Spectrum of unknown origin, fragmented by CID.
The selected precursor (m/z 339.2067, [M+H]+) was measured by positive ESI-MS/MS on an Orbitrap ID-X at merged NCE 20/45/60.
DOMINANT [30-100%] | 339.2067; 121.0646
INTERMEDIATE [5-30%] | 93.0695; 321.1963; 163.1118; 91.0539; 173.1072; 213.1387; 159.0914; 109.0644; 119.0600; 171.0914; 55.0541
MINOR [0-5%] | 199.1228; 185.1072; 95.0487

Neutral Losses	H2O (water) to 321.1963
Formula	C21H26N2O2
Groups	alcohol, benzene ring, imidazole
Smiles	CCC(O)c1nc2ccccc2n1CCCCOc1ccc(C)cc1
